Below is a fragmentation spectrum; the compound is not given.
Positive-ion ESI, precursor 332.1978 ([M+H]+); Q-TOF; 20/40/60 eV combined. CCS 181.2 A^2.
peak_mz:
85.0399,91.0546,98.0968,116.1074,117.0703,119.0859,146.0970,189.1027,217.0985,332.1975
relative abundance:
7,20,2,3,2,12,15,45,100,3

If [M+H]+ is correct, the neutral compound is 332.1978 - 1.0073 = 331.1905 Da.
23 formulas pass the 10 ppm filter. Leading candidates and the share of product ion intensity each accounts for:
C15H26FN3O4 -0.6 ppm, 70%
C11H25N9OS +0.7 ppm, 78%
C18H25N3O3 +2.8 ppm, 100%
C13H26ClN7O +5.4 ppm, 70%
Top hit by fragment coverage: C18H25N3O3 [+2.8 ppm, RDBE 8]
MS2 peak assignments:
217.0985 C12H13N2O2+, loss of C6H13NO
189.1027 C11H13N2O+, loss of C7H13NO2
146.0970 C10H12N+, loss of C8H14N2O3
119.0859 C9H11+, loss of C9H15N3O3
91.0546 C7H7+, loss of C11H19N3O3; benzyl/tropylium
Hence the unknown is CC1CCC(O)CN1C(=O)CN1CCC(c2ccccc2)NC1=O, corresponding to C18H25N3O3.
